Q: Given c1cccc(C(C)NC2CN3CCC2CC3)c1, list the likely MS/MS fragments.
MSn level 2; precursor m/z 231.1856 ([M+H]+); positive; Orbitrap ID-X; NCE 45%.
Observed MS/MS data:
79.054 [2] = C6H7+; 82.065 [7] = C5H8N+; 105.070 [100] = C8H9+; 110.097 [20] = C7H12N+; 127.123 [38] = C7H15N2+; 231.187 [5] = C15H23N2+
